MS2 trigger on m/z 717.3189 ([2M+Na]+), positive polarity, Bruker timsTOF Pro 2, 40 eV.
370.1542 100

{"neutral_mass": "347.1645", "formula": "C18H22FN3O3", "fragments": "370.1542 C18H22FN3NaO3+", "rdbe": "9"}
